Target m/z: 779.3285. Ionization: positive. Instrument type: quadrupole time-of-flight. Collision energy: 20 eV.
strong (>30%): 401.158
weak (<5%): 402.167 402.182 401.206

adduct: [2M+Na]+
formula: C21H22N4O3
precursor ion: C42H44N8NaO6+
fragments: 401.158 C21H22N4NaO3+
